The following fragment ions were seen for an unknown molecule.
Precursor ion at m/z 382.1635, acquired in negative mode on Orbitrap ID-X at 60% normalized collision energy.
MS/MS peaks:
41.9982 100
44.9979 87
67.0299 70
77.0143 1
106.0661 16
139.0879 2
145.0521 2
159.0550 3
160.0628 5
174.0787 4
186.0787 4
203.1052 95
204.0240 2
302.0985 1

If [M+HCOO]- is correct, the neutral compound is 382.1635 - 44.9982 = 337.1653 Da.
5 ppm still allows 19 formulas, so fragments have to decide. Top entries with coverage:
C17H19N7O +0.6 ppm, 99%
C14H20FN7O2 -2.8 ppm, 99%
C16H23F4NO2 -3.5 ppm, 77%
Tied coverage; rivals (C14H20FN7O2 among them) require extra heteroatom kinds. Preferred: C17H19N7O, +0.6 ppm, RDBE 12.
Fragment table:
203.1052 C9H11N6-, loss of C9H9NO3
186.0787 C9H8N5-, loss of C9H12N2O3
174.0787 C8H8N5-, loss of C10H12N2O3
160.0628 C7H6N5-, loss of C11H14N2O3
106.0661 C7H8N-, loss of C11H12N6O3
67.0299 C3H3N2-, loss of C15H17N5O3
41.9982 CNO-, loss of C17H20N6O2; cyanate
Best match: Cc1ccc(NC(=O)NCCNc2ccc(-n3cccn3)nn2)cc1 [C17H19N7O]
